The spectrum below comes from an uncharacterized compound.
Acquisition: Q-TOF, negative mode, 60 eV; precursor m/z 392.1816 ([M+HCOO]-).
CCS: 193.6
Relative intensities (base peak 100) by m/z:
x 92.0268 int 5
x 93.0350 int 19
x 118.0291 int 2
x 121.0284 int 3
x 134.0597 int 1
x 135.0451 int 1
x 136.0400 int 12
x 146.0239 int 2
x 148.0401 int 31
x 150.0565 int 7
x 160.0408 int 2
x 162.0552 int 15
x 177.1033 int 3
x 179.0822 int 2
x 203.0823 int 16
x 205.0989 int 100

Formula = C18H25N3O4
Smiles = CC(NC(=O)N1CCN(C(=O)c2cccc(O)c2)CC1)C1CCCO1
